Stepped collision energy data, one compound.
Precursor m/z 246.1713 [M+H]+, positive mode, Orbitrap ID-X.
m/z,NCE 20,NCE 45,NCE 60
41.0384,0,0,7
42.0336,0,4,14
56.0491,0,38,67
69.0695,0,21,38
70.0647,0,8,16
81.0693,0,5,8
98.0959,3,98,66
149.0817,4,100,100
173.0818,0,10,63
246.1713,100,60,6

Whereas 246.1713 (C13H20N5+) is the most intense fragment under gentle conditions, 149.0817 (C7H9N4+) prevails under harsh ones.
1. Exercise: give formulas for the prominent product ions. 173.0818 C9H9N4+; 149.0817 C7H9N4+; 98.0959 C6H12N+; 70.0647 C4H8N+; 69.0695 C5H9+; 56.0491 C3H6N+; 42.0336 C2H4N+
2. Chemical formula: C13H19N5
3. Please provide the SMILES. CC1CCNCC1N(C)c1ncnc2[nH]ccc12
